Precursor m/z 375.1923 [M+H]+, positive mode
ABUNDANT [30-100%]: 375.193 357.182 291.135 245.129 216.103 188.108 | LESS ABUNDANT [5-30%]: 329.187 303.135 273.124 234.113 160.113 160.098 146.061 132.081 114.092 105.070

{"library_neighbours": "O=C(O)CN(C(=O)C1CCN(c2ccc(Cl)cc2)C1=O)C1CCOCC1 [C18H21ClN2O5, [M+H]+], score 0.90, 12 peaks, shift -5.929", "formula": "C20H26N2O5", "fragments": "357.182 C20H25N2O4+; 291.135 C15H19N2O4+; 245.129 C14H17N2O2+; 216.103 C13H14NO2+; 188.108 C12H14NO+", "smiles": "C1CC(N(CC(=O)O)C(=O)C2CCN(c3ccc(C)c(C)c3)C2=O)CCO1", "instrument": "Bruker timsTOF Pro 2", "collision_energy": "stepped 20/40/60 eV", "ccs": "193.5"}
